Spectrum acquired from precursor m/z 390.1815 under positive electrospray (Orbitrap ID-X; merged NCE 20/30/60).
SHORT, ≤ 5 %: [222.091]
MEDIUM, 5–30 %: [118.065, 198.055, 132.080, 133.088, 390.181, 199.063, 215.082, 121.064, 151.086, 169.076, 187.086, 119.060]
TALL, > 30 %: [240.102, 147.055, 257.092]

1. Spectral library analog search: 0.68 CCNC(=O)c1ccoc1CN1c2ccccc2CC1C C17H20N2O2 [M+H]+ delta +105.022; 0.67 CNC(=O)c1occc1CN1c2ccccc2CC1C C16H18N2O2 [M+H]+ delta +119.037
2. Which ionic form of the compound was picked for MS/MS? [M+H]+
3. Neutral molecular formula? C23H23N3O3
4. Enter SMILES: CC(=O)Nc1ccc(NC(=O)c2ccoc2CN2c3ccccc3CC2C)cc1
